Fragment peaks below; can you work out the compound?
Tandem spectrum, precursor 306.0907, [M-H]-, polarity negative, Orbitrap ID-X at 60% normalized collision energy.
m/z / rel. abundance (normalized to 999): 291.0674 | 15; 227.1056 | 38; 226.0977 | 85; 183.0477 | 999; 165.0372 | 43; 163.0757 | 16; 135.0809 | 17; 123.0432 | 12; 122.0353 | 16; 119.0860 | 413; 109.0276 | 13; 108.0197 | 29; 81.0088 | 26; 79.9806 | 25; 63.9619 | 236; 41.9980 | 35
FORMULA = C14H17N3O3S
SMILES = COc1ncc(NS(=O)(=O)c2c(C)cc(C)cc2C)cn1
